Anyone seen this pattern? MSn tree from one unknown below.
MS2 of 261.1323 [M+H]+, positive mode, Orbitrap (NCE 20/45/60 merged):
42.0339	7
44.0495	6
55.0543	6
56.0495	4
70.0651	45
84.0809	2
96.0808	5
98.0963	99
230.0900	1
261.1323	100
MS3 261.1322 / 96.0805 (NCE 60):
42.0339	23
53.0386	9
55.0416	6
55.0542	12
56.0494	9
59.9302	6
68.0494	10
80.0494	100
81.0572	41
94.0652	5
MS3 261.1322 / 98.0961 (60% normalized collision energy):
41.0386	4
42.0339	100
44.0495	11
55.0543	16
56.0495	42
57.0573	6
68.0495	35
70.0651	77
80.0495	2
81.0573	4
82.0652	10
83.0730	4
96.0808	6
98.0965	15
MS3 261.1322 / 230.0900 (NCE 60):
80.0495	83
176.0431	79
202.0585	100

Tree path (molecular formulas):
C11H16F3N4+, minus C5H6F3N3 gives C6H10N+
C11H16F3N4+, minus C5H4F3N3 gives C6H12N+
C11H16F3N4+, minus CH5N gives C10H11F3N3+
{"formula": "C11H15F3N4", "smiles": "CN1CCCC1CNc1nccc(C(F)(F)F)n1"}
